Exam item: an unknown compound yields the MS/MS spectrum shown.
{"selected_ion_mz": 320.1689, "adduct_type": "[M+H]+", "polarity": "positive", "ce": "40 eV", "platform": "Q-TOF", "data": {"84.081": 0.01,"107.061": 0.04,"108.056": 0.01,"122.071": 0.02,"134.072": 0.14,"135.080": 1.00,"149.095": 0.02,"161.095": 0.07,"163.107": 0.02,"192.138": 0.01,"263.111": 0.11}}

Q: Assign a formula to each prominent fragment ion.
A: 263.111 C13H13F2N4+; 161.095 C9H11N3+; 135.080 C7H9N3+; 134.072 C7H8N3+
Q: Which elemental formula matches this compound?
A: C16H19F2N5
Q: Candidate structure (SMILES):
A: CN1CCN(c2ncc(CNc3ccc(F)cc3F)cn2)CC1
